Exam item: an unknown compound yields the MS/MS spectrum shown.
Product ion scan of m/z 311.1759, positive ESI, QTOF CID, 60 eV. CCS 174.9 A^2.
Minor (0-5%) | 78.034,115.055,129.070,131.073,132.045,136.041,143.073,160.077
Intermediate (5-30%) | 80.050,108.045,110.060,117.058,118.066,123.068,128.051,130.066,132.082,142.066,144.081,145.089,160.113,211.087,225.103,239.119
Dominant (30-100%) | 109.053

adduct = [M+H]+
formula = C19H22N2O2
smiles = Cn1ccc(C(=O)N2CCCC(C)(C)c3ccccc32)cc1=O
